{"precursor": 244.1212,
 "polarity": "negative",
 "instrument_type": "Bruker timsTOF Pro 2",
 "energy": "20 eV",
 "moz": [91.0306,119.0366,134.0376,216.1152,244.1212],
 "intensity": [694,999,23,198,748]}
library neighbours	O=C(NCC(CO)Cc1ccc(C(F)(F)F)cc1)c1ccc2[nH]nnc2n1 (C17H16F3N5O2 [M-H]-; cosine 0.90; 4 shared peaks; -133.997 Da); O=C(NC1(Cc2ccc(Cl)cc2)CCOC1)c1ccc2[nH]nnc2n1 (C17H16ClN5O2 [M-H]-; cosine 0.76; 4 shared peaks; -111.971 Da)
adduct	[M-H]-
formula	C12H15N5O
name	N-cyclohexyl-[1,2,3,4]tetrazolo[1,5-a]pyridine-6-carboxamide
smiles	O=C(NC1CCCCC1)c1ccc2nnnn2c1
